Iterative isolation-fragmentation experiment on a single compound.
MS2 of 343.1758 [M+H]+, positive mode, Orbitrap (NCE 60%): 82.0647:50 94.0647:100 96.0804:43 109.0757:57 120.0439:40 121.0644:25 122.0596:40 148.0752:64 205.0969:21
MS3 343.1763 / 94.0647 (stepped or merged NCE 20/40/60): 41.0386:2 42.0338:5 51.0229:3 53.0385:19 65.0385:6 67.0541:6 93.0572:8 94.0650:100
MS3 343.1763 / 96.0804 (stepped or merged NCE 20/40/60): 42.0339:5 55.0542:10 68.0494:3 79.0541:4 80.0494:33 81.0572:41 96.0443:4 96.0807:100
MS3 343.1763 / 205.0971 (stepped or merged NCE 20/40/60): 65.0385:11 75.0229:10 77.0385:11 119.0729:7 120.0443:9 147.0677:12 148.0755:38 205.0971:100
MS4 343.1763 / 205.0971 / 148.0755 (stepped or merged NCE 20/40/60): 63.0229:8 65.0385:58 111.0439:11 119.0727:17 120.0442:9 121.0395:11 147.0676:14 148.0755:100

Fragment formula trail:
C18H23N4O3+, minus C12H15N3O3 gives C6H8N+
C18H23N4O3+, minus C12H13N3O3 gives C6H10N+
C18H23N4O3+, minus C7H10N2O gives C11H13N2O2+, minus C2H3NO gives C9H10NO+
Q: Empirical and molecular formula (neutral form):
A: C18H22N4O3
Q: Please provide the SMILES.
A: CCC(=NNC(=O)Cc1cccn1C)c1ccc(OCC(N)=O)cc1
